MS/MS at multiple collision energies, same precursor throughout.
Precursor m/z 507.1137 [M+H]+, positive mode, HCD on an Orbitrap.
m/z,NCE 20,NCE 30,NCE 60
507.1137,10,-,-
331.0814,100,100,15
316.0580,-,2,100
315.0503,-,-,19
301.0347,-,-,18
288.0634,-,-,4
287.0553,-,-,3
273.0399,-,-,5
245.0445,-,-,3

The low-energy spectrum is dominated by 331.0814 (C17H15O7+), the high-energy spectrum by 316.0580 (C16H12O7+).
Give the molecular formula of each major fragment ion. 331.0814 C17H15O7+; 316.0580 C16H12O7+; 315.0503 C16H11O7+; 301.0347 C15H9O7+. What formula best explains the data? C23H22O13. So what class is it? Phenylpropanoids and polyketides > Flavonoids > Flavonoid glycosides. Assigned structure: COc1cc(-c2oc3cc(OC4OC(C(=O)O)C(O)C(O)C4O)cc(O)c3c(=O)c2OC)ccc1O.
